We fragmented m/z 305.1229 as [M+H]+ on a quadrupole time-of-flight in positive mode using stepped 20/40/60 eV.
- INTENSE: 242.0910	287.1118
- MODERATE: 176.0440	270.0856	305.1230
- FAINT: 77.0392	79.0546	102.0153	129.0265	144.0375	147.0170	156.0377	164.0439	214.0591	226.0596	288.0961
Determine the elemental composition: C12H15F3N4O2
Q: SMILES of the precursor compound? NC(=O)CC1(O)CCCN(c2nccc(C(F)(F)F)n2)C1
